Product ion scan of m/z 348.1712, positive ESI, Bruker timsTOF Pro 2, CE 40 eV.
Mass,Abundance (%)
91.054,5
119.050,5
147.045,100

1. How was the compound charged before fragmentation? [M+H]+
2. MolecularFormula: C21H21N3O2
3. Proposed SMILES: N#Cc1ccccc1N1CCCN(C(=O)c2ccc3c(c2)CCO3)CC1
4. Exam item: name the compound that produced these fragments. 2-[4-(2,3-dihydro-1-benzofuran-5-carbonyl)-1,4-diazepan-1-yl]benzonitrile
